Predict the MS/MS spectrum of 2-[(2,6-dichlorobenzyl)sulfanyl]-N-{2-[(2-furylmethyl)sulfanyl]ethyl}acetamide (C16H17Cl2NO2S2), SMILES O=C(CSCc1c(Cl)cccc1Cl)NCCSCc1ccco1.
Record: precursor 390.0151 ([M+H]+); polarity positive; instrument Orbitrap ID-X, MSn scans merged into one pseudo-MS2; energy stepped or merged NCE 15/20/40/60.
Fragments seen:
# strong, >30%
81.0334 [C5H5O+]; 158.9763 [C7H5Cl2+]
# medium, 5-30%
53.0384 [C4H5+]; 77.0055 [C2H5OS+]; 89.0385 [C7H5+]; 122.9996 [C7H4Cl+]; 276.0012 [C11H12Cl2NOS+]; 307.9736 [C11H12Cl2NOS2+]
# weak, <5%
58.9949 [C2H3S+]; 72.9839; 98.9996; 124.0074 [C7H5Cl+]; 390.0152 [C16H18Cl2NO2S2+]
